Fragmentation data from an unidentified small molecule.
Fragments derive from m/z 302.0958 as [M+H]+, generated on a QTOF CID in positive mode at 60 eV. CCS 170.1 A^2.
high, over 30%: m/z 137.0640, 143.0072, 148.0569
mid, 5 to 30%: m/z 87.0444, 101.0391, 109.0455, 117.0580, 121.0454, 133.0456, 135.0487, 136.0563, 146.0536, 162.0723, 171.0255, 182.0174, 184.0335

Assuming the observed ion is [M+H]+, M is 302.0958 - 1.0073 = 301.0885 Da.
Only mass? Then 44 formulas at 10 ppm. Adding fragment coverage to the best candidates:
C14H17ClFNO3 +1.4 ppm, 90%
C13H17FNO4P +2.0 ppm, 90%
C12H14ClF2N5 -6.8 ppm, 87%
Fragments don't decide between C14H17ClFNO3 and C13H17FNO4P here. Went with C14H17ClFNO3 (+1.4 ppm, RDBE 6).
Assign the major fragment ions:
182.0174 C9H6ClFN+, loss of C5H12O3
148.0569 C9H7FN+, loss of C5H11ClO3
143.0072 C7H5ClF+, loss of C7H13NO3
137.0640 C8H8FN+, loss of C6H10ClO3
101.0391 C8H5+, loss of C6H13ClFNO3
Best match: O=C(O)CCCN1CCOC(c2ccc(F)c(Cl)c2)C1 [C14H17ClFNO3]
Note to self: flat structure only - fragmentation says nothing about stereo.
